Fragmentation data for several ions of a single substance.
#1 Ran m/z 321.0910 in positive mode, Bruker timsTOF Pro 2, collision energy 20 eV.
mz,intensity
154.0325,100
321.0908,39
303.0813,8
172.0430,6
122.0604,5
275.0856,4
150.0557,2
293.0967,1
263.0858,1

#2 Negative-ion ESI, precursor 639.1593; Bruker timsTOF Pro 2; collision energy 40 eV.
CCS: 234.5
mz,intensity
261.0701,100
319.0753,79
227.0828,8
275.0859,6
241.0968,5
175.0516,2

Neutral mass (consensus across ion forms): 320.0837 from 321.0910 as [M+H]+; 320.0833 from 639.1593 as [2M-H]-
{"formula": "C15H16N2O4S", "fragments": "from the [2M-H]- precursor, 275.0859 C14H15N2O2S-; 261.0701 C13H13N2O2S-", "smiles": "CC(C)c1nc(C(=O)Nc2cccc(OCC(=O)O)c2)cs1", "name": "2-{3-[2-(propan-2-yl)-1,3-thiazole-4-amido]phenoxy}acetic acid"}
